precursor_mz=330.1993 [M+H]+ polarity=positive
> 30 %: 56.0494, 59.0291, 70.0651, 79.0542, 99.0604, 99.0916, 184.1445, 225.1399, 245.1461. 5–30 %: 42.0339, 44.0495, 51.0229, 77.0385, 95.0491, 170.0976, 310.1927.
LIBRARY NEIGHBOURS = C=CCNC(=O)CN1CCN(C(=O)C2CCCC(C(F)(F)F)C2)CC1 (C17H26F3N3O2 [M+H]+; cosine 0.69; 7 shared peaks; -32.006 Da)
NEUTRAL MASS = 329.1915
FORMULA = C16H25F2N3O2
FRAGMENTS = 245.1461 C12H19F2N2O+, 99.0916 C5H11N2+, 99.0604 C6H8F+
SMILES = O=C(CN1CCN(C(=O)C2CCCC(F)(F)C2)CC1)NC1CC1
INSTRUMENT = Orbitrap ID-X, MSn scans merged into one pseudo-MS2
COLLISION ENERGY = merged NCE 20/30/40/60
